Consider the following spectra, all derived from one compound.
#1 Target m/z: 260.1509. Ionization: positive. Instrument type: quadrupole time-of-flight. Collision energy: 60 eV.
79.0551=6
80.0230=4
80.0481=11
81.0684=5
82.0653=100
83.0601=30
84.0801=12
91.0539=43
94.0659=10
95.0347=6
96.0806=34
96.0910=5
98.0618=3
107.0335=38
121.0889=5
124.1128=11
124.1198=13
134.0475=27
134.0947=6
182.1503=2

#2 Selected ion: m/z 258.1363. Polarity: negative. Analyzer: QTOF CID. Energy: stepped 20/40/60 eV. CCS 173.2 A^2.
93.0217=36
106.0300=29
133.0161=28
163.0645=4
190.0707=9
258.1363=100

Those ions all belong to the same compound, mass 259.1436 from 260.1509 as [M+H]+, 259.1436 from 258.1363 as [M-H]-.
Question: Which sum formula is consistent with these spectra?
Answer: C13H17N5O
Question: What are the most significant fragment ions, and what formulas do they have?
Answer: from the [M+H]+ precursor, 107.0335 C4H3N4+, 96.0806 C6H10N+, 91.0539 C7H7+, 84.0801 C5H10N+, 82.0653 C5H8N+
Question: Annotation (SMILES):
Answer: N#Cc1ncn(CC(=O)N(C2CCCC2)C2CC2)n1
